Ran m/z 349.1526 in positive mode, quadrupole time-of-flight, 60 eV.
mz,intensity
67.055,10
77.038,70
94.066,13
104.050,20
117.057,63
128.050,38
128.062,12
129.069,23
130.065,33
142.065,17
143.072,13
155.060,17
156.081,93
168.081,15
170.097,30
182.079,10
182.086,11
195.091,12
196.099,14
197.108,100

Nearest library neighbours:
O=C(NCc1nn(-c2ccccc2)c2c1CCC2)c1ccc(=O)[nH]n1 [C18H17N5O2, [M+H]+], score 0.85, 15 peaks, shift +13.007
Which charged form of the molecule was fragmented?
[M+Na]+
Which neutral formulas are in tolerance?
C19H22N2O3 (+1.0 ppm), C13H23N6O2P (+4.2 ppm), C9H20F6N6 (-6.1 ppm); 41 CHNOPSFCl formulas within 10 ppm
Empirical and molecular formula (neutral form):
C19H22N2O3
Anything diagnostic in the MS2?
77.038 = phenyl
Structure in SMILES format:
O=C(OCc1nn(-c2ccccc2)c2c1CCC2)C1(O)CCCC1
